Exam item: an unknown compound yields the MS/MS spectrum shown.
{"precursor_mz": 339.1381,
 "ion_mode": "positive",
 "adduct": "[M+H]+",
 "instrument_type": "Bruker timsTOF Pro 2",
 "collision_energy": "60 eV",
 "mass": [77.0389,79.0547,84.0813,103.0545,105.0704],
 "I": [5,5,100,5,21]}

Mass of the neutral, [M+H]+ basis: 339.1381 - 1.0073 = 338.1308 Da
We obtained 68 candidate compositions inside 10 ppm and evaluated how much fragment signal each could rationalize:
C17H18N6S -1.6 ppm, 100%
C14H16F2N6O2 +1.6 ppm, 100%
C16H22N2O4S +2.4 ppm, 100%
C18H24Cl2N2 -2.5 ppm, 100%
C19H19ClN4 +3.0 ppm, 100%
Explained-intensity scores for C16H22N2O4S and C17H18N6S are indistinguishable; the molecular formula is C16H22N2O4S (+2.4 ppm, RDBE 7).
Formulas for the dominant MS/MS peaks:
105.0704 C8H9+, loss of C8H14N2O4S
103.0545 C8H7+, loss of C8H16N2O4S
84.0813 C5H10N+, loss of C11H13NO4S
79.0547 C6H7+, loss of C10H16N2O4S
77.0389 C6H5+, loss of C10H18N2O4S; phenyl
Best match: Cc1ccc(S(=O)(=O)CC(=O)NC2CCCCNC2=O)cc1C [C16H22N2O4S]
